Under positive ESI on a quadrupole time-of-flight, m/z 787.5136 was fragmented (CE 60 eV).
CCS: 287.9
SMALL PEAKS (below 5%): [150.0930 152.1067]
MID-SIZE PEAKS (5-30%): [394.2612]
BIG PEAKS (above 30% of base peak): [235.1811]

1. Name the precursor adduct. [2M+H]+
2. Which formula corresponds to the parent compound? C23H31N5O
3. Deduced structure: Cn1c(CN2CCC3(CC2)CC3C(=O)N2CCCCC2)nnc1-c1ccccc1
